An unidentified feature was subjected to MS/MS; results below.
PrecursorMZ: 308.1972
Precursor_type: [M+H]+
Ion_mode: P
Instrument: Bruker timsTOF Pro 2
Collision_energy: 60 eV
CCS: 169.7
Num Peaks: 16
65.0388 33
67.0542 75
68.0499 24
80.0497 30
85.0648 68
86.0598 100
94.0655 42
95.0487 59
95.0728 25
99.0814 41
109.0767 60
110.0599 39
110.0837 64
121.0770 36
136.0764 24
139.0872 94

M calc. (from [M+H]+): 308.1972 - 1.0073 = 307.1899 Da
15 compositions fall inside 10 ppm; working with C16H25N3O3 (+1.1 ppm; RDBE 6).
Identify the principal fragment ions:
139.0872 C7H11N2O+, loss of C9H15NO2
110.0837 C6H10N2+, loss of C10H16NO3
86.0598 C4H8NO+, loss of C12H18N2O2
85.0648 C5H9O+, loss of C11H17N3O2
67.0542 C5H7+, loss of C11H19N3O3
Proposed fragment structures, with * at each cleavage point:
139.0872 *OCC(*)c1c(C)n[nH]c1C
110.0837 *C(*)c1c(C)n[nH]c1C
86.0598 *C1COCCN1*
85.0648 *C1(COC)CC1
Note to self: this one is COCC1(CC(=O)N2CCOCC2c2c(C)n[nH]c2C)CC1, C16H25N3O3.
